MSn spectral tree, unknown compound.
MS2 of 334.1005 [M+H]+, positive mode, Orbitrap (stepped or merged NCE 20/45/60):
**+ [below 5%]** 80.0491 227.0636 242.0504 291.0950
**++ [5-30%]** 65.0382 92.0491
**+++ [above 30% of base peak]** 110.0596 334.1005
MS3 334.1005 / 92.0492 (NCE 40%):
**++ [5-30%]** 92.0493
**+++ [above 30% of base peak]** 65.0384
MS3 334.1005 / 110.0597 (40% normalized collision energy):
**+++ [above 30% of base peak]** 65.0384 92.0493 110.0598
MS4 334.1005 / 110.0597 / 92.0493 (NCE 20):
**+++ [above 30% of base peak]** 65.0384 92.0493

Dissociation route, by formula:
C19H16N3OS+, minus C13H10N2OS gives C6H6N+
Molecular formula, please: C19H15N3OS. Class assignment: Thienopyrimidines. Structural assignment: Cc1ccc(-c2csc3c(=O)n(Cc4ccccn4)cnc23)cc1. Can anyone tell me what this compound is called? 7-(4-METHYLPHENYL)-3-[(PYRIDIN-2-YL)METHYL]-3H,4H-THIENO[3,2-D]PYRIMIDIN-4-ONE.
